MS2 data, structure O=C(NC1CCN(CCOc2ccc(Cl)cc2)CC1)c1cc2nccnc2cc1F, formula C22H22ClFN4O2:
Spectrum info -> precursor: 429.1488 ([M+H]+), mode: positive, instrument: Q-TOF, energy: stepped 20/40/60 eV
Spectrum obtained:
429.1499 [100][C22H23ClFN4O2+]  238.0994 [34][C13H17ClNO+]  175.0307 [33]  111.1045 [25][C7H13N+]  96.0810 [21][C6H10N+]  83.0729 [13][C5H9N+]  184.0525 [9][C9H11ClNO+]
